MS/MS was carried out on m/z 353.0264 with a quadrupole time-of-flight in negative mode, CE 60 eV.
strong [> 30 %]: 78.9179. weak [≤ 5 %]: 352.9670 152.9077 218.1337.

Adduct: [M-H]-
Formula: C13H15BrN4O3
Smiles: Cc1oc(Br)cc1C(=O)N1CCCCC1c1nc(=O)[nH][nH]1
